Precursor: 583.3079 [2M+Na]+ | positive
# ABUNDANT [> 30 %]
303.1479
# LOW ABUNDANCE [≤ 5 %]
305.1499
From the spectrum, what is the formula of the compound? C15H21FN2O2. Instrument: Bruker timsTOF Pro 2. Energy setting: stepped 20/40/60 eV. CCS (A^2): 233.9.
